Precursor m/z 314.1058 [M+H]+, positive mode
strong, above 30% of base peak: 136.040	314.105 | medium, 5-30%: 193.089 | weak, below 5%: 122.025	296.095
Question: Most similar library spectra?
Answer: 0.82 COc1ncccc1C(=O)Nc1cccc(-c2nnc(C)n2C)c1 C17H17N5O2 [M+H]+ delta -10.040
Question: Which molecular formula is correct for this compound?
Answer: C15H12FN5O2
Question: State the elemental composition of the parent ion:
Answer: C15H13FN5O2+
Question: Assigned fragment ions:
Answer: 136.040 C7H6NO2+
Question: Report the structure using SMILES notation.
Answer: COc1ncccc1C(=O)Nc1cc(-c2nc[nH]n2)ccc1F
Question: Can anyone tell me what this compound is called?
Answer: N-[2-fluoro-5-(1H-1,2,4-triazol-3-yl)phenyl]-2-methoxypyridine-3-carboxamide
Question: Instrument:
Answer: Bruker timsTOF Pro 2
Question: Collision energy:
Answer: 20 eV
Question: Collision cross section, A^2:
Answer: 175.5
